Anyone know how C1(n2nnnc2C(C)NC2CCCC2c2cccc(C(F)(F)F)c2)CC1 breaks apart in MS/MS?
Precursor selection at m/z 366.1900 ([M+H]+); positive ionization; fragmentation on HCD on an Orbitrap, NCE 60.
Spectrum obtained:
strong (>30%): 159.041 [C8H6F3+]
medium (5-30%): 44.049 [C2H6N+] 67.054 [C5H7+] 213.089 [C12H12F3+]
weak (<5%): 173.076 [C12H10F+] 185.057 [C10H8F3+]
